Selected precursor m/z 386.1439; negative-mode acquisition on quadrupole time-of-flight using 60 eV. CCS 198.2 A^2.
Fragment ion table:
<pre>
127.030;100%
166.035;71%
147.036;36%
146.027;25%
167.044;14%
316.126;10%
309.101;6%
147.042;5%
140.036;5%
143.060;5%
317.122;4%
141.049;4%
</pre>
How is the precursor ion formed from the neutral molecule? [M-H]-
What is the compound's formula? C19H19F2N5O2
Which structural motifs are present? amide, benzene ring, pyridine, morpholine, imidazole
Enter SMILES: O=C(NCc1cccc(N2CCOCC2)n1)c1ccc2[nH]c(C(F)F)nc2c1
Substance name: 2-(difluoromethyl)-N-{[6-(morpholin-4-yl)pyridin-2-yl]methyl}-1H-1,3-benzodiazole-5-carboxamide
